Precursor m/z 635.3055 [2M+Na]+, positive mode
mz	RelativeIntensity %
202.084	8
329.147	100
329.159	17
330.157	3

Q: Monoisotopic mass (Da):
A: 306.1580
Q: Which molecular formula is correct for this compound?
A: C16H22N2O4
Q: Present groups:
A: carboxylic acid; amide; pyridine; morpholine
Q: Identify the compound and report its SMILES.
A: CC(C)(C)c1ccc(C(=O)N2CCOCC2CC(=O)O)nc1
Q: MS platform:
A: Bruker timsTOF Pro 2
Q: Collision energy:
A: 40 eV
Q: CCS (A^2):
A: 254.0
